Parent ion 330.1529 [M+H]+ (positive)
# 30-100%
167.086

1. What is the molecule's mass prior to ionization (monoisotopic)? 329.1449
2. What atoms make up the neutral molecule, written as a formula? C19H23NO2S
3. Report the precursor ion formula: C19H24NO2S+
4. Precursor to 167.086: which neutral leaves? C6H13NO2S
5. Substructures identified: sulfone, tertiary amine, benzene ring, piperidine
6. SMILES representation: c1cccc(C(c2ccccc2)N2CCCC(S(C)(=O)=O)C2)c1
7. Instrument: Bruker timsTOF Pro 2
8. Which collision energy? 20 eV
9. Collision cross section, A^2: 174.1
